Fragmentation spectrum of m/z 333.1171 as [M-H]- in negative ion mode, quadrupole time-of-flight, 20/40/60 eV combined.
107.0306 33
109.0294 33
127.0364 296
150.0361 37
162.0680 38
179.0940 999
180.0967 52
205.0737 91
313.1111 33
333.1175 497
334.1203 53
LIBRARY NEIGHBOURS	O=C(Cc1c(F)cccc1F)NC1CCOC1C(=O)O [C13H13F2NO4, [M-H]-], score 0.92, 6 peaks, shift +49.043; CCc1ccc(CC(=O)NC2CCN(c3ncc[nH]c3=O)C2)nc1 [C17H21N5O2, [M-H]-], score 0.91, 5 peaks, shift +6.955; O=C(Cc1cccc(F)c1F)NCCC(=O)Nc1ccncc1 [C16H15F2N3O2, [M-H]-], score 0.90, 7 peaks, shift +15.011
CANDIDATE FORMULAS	C8H18ClF3N8O (-0.1 ppm), C16H16F2N4O2 (+0.7 ppm), C10H22Cl2F2N6 (-2.2 ppm), C14H24ClN2O3P (+9.2 ppm); 67 CHNOPSFCl formulas within 10 ppm
FORMULA	C16H16F2N4O2
SMILES	O=C(Cc1cccc(F)c1F)NC1CCN(c2ncc[nH]c2=O)C1
